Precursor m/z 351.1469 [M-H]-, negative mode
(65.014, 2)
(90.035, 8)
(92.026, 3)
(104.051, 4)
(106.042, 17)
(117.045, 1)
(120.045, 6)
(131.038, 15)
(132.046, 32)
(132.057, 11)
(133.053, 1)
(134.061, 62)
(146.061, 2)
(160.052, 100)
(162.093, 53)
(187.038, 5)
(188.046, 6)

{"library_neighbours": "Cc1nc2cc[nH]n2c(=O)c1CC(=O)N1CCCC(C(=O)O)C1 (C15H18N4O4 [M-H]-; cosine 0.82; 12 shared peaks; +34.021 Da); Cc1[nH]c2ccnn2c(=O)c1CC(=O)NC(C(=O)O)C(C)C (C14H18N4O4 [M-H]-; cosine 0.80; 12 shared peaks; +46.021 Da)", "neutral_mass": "352.1535", "formula": "C19H20N4O3", "precursor_ion": "C19H19N4O3-", "fragments": "162.093 C10H12NO-, 160.052 C8H6N3O-, 134.061 C8H8NO-, 132.057 C7H6N3-, 132.046 C8H6NO-, 120.045 C7H6NO-, 106.042 C5H4N3-, 90.035 C6H4N-", "smiles": "n12nccc1[nH]c(C)c(CC(=O)N1CCC(C)c3cccc(O)c31)c2=O", "instrument": "Bruker timsTOF Pro 2", "collision_energy": "60 eV", "ccs": "178.4"}
